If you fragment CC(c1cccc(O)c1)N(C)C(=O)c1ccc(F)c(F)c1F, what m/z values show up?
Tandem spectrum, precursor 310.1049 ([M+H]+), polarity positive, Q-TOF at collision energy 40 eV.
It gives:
77.038 18 C6H5+
91.054 18 C7H7+
93.070 21 C7H9+
103.054 25 C8H7+
121.065 100 C8H9O+
159.006 60 C7H2F3O+
172.038 3 C8H5F3N+
190.048 13 C8H7F3NO+
